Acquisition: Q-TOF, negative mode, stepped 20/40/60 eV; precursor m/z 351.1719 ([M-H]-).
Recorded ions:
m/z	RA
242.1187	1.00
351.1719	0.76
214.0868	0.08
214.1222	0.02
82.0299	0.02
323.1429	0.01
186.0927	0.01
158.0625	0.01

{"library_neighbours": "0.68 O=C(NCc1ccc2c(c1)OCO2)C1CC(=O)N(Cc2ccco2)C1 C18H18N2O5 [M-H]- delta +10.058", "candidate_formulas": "C21H24N2O3 (+1.4 ppm), C11H25FN8O2S (-3.8 ppm), C14H21FN8O2 (+5.8 ppm), C8H24ClF3N10 (-9.7 ppm); 48 CHNOPSFCl formulas within 10 ppm", "formula": "C21H24N2O3", "smiles": "O=C(NCC1(c2ccccc2)CCC1)C1CC(=O)N(Cc2ccco2)C1"}
